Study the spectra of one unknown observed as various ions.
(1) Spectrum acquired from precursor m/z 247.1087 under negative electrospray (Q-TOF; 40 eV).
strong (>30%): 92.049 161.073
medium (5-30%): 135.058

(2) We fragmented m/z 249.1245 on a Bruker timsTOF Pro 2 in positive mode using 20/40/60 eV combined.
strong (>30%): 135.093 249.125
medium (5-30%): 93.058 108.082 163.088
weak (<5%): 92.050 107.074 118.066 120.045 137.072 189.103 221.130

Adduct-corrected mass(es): 248.1160 from 247.1087 as [M-H]-, 248.1172 from 249.1245 as [M+H]+.
1. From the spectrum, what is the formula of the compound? C13H16N2O3
2. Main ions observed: from the [M-H]- precursor, 161.073 C9H9N2O-, 92.049 C6H6N-
3. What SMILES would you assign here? C1(NC(=O)c2ccnc(C)c2)CC(CC(=O)O)C1
4. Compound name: 2-[3-(2-methylpyridine-4-amido)cyclobutyl]acetic acid
